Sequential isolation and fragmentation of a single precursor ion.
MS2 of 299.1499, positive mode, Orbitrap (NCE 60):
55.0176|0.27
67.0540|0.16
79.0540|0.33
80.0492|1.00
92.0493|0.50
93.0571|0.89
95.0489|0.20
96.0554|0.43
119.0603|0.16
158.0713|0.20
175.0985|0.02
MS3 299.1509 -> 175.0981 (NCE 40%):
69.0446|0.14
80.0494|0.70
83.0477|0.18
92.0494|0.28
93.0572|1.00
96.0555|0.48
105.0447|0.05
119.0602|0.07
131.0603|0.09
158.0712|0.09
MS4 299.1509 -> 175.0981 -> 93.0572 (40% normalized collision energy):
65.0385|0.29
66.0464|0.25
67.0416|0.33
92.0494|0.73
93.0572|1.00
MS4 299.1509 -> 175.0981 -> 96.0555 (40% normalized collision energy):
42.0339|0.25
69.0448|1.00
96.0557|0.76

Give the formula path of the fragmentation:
C16H19N4O2+ -(C7H8O2)-> C9H11N4+ -(C3H4N3)-> C6H7N+
C16H19N4O2+ -(C7H8O2)-> C9H11N4+ -(C5H5N)-> C4H6N3+
Ion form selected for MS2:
[M+H]+
Elemental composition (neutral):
C16H18N4O2
Give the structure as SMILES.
O=C(Nc1cnn(Cc2ccncc2)c1)C1CC12CCOC2
